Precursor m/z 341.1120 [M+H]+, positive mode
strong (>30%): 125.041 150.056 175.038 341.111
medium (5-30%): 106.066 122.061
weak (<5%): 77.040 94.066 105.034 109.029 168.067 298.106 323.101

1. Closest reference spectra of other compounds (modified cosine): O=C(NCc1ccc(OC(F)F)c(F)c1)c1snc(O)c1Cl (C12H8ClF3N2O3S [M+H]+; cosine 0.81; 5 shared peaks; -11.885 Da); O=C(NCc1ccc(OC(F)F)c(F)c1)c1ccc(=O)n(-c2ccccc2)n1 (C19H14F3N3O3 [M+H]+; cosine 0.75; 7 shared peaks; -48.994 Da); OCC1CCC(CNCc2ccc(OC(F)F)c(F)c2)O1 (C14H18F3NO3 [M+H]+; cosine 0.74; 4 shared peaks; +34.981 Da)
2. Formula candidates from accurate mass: C11H19ClF2N6S (-0.4 ppm), C9H15F3N8OS (+1.6 ppm), C16H15F3N2O3 (+3.7 ppm), C19H12N6O (-7.5 ppm); 86 CHNOPSFCl formulas within 10 ppm
3. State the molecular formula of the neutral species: C16H15F3N2O3
4. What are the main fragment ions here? 323.101 C16H14F3N2O2+, 175.038 C8H6F3O+
5. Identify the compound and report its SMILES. c1cc(OC(F)F)c(F)cc1CNC(=O)c1cn(C)c(C)cc1=O
6. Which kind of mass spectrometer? Bruker timsTOF Pro 2
7. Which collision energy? stepped 20/40/60 eV
8. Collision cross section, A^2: 181.2
